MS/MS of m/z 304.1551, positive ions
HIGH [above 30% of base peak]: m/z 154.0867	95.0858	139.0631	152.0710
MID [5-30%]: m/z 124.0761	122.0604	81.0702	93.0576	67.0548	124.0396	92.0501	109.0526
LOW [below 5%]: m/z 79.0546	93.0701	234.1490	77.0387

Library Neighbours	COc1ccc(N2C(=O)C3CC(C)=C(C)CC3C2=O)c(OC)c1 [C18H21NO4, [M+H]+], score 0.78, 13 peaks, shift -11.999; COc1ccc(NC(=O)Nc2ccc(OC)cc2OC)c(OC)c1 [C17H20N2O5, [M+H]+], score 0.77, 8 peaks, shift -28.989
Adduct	[M+H]+
Candidate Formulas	C8H23FN5O4P (+2.2 ppm), C17H21NO4 (+2.5 ppm), C18H22FNS (+7.0 ppm); 23 CHNOPSFCl formulas within 10 ppm
Formula	C17H21NO4
Precursor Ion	C17H22NO4+
Smiles	COc1ccc(N2C(=O)CC3(CCCCC3)C2=O)c(OC)c1
Instrument	Bruker timsTOF Pro 2
Collision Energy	40 eV
Ccs	170.0
